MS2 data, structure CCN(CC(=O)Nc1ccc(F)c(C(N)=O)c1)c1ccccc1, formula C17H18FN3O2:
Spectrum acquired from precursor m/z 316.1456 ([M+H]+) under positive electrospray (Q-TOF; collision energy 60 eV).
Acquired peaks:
# Small (up to 5%)
104.049 / 105.057 / 118.065 / 119.073
# Medium (5 to 30%)
77.039 / 79.054 / 134.097
# Large (over 30%)
106.066
Collision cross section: 173.6
